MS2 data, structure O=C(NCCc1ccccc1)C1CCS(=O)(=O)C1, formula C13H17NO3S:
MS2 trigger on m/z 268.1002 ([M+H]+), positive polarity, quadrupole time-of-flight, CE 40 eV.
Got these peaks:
strong (over 30%): 105.0703 [C8H9+]
medium (5 to 30%): 77.0384 [C6H5+]	85.0113 [C4H5S+]	103.0549 [C8H7+]	129.0014 [C5H5O2S+]
weak (up to 5%): 79.0541 [C6H7+]	103.0585
